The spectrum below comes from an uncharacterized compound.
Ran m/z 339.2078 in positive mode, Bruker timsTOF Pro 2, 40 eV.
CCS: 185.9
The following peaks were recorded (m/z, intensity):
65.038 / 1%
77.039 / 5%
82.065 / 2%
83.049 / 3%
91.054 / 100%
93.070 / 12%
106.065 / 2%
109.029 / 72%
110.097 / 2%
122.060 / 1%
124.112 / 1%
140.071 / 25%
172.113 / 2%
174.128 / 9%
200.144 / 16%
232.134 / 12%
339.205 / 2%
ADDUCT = [M+H]+
NEUTRAL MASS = 338.1994
PRECURSOR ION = C21H27N2O2+
FRAGMENTS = 232.134 C14H18NO2+; 200.144 C14H18N+; 174.128 C12H16N+; 140.071 C7H10NO2+; 109.029 C6H5O2+; 93.070 C7H9+; 91.054 C7H7+; 77.039 C6H5+
DIAGNOSTIC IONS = 91.054 = benzyl/tropylium, 77.039 = phenyl
FORMULA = C21H26N2O2
RDBE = 10
GROUPS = amide; tertiary amine; benzene ring; piperidine; pyrrolidine; furan
SMILES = Cc1occc1C(=O)N(C)C1CC2CCC(C1)N2Cc1ccccc1
